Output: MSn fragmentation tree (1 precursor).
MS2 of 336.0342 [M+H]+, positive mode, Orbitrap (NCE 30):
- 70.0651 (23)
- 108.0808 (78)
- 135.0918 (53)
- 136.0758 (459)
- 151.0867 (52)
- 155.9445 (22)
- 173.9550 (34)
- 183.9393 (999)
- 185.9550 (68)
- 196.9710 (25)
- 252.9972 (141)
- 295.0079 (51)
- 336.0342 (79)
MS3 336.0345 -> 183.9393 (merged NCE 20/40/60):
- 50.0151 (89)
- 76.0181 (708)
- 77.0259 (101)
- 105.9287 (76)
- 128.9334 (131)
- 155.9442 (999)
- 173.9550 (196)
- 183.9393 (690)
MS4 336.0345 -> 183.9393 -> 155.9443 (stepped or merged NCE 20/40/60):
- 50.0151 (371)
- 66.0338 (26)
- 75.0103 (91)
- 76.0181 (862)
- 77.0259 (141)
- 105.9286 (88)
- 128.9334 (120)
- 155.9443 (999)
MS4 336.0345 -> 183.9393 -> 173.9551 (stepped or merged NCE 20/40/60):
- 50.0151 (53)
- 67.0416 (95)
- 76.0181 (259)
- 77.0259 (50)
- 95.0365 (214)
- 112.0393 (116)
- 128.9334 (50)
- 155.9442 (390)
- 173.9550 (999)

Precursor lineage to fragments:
C14H15BrN3O2+ -(C8H12N2O)-> C6H3BrNO+ -(CO)-> C5H3BrN+
FORMULA: C14H14BrN3O2
NAME: 3-bromo-5-[2-(3-methyl-1,2-oxazol-5-yl)pyrrolidine-1-carbonyl]pyridine
SMILES: Cc1cc(C2CCCN2C(=O)c2cncc(Br)c2)on1
